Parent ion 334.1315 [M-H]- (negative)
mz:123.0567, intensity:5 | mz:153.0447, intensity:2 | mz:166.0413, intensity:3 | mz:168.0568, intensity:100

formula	C18H17N5O2
fragments	168.0568 C10H6N3-, 123.0567 C6H7N2O-
smiles	Cc1noc(C2OCCC2CNc2c(C#N)cnc3ccccc23)n1
instrument	Bruker timsTOF Pro 2
collision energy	40 eV
ccs	176.4
